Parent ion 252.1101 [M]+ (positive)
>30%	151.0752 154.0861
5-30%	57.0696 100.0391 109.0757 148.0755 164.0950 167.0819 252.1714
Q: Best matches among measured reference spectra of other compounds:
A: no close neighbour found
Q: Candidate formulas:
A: C10H18F2N2OS (-0.6 ppm), C12H16N2O4 (-1.4 ppm), C7H17ClN6O2 (+2.0 ppm); 5 CHNOPSFCl formulas within 5 ppm
Q: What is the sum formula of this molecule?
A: C12H16N2O4
Q: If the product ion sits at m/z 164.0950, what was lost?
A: C3H4O3
Q: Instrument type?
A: Orbitrap ID-X
Q: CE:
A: 30% (normalized)
